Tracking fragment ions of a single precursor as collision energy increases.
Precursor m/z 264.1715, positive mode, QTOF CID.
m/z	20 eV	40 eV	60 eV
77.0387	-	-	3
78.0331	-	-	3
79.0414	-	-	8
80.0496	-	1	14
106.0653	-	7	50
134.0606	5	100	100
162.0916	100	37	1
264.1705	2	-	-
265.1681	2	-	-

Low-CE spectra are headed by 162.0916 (C10H12NO+); high-CE spectra are headed by 134.0606 (C8H8NO+).
1. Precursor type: [M+H]+
2. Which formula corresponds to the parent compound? C14H21N3O2
3. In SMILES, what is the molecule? CCC(N)C(=O)NC1CCCOC1c1ccncc1
